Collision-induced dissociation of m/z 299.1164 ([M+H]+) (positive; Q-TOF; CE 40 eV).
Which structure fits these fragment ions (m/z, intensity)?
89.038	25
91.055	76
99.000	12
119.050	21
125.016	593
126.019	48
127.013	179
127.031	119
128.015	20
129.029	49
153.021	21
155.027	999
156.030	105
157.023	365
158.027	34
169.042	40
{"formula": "C14H19ClN2O3", "smiles": "CCNC(=O)C(C)NC(=O)COc1ccc(Cl)cc1C"}
